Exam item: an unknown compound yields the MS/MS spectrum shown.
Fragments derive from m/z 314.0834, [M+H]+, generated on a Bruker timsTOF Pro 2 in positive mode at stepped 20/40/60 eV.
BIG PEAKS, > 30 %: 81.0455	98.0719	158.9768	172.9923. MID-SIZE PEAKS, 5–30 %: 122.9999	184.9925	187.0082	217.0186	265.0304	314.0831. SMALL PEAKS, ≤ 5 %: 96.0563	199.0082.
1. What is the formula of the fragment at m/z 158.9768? C7H5Cl2+
2. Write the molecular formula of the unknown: C14H17Cl2N3O
3. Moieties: methoxy; secondary amine; benzene ring; pyrazole; aryl chloride
4. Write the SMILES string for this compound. COCCC(NCc1cc[nH]n1)c1ccc(Cl)c(Cl)c1
